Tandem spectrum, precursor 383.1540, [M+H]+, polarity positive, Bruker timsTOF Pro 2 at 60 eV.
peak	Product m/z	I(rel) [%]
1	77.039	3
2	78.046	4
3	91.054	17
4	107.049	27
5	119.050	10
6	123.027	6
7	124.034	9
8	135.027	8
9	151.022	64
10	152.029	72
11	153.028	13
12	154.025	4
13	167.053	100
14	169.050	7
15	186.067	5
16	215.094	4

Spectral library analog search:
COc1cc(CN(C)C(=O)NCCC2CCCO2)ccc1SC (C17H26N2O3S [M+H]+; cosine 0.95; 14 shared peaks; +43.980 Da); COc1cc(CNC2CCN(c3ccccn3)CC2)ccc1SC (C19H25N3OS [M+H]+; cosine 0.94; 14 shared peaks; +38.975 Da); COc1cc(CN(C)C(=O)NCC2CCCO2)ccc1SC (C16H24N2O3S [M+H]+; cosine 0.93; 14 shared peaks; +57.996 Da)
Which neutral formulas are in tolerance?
C20H22N4O2S (+1.0 ppm), C12H18N10O5 (+1.5 ppm), C13H24F5N2O3P (+5.9 ppm), C12H20F6N4O3 (+7.2 ppm); 113 CHNOPSFCl formulas within 10 ppm
From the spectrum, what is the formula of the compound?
C20H22N4O2S
Product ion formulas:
167.053 C9H11OS+; 151.022 C8H7OS+; 119.050 C8H7O+; 107.049 C7H7O+; 91.054 C7H7+
Which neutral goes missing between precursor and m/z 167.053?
C11H12N4O
Best-matching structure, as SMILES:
COc1cc(CN(C)c2ccc(-c3nc(C)cc(=O)[nH]3)cn2)ccc1SC
